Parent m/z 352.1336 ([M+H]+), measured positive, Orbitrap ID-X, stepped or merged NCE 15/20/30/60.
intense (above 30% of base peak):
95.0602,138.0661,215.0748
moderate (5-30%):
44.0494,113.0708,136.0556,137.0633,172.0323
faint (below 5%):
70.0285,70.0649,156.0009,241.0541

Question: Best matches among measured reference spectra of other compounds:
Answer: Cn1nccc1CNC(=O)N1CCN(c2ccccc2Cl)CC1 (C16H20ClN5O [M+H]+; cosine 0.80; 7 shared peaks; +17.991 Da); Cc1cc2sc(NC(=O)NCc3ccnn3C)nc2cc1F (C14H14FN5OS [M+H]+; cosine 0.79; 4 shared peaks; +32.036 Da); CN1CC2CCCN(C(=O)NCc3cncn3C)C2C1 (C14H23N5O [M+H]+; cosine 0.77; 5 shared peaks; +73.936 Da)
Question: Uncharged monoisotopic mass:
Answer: 351.1262
Question: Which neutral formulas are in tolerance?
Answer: C16H19ClFN5O (+0.3 ppm), C8H21Cl2F2N9 (-0.5 ppm), C15H19FN5O2P (+0.8 ppm), C12H21N3O9 (-4.1 ppm); 39 CHNOPSFCl formulas within 5 ppm
Question: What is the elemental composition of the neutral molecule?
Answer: C16H19ClFN5O
Question: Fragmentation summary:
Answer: 215.0748 C10H13ClFN2+, 138.0661 C6H8N3O+, 95.0602 C5H7N2+
Question: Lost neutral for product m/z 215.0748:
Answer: C6H7N3O
Question: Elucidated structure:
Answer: c1cc(N2CCN(C(=O)NCc3cc(C)[nH]n3)CC2)c(Cl)cc1F
